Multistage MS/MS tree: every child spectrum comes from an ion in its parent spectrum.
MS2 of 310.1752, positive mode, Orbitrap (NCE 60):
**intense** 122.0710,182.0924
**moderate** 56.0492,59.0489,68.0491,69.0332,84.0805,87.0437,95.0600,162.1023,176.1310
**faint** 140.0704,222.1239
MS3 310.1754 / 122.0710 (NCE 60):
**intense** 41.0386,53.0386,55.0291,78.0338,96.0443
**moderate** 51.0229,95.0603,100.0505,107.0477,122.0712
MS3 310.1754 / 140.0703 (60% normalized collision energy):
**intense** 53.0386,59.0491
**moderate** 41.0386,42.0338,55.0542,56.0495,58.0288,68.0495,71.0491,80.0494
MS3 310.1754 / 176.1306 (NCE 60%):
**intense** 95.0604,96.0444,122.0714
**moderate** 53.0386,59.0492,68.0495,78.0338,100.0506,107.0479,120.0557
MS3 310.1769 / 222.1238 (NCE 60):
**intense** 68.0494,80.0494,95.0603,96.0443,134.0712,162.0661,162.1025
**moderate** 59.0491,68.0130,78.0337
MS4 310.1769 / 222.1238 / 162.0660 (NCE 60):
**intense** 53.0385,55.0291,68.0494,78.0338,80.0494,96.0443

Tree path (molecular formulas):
C15H24N3O4+, minus C9H16O4 gives C6H8N3+
C15H24N3O4+, minus C4H8O2 gives C11H16N3O2+, minus C3H8O gives C8H8N3O+
1. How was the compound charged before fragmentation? [M+H]+
2. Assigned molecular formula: C15H23N3O4
3. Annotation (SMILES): C(C)(C)OC1(c2nnc3n2CCC(C(=O)OC)C3)CCOC1
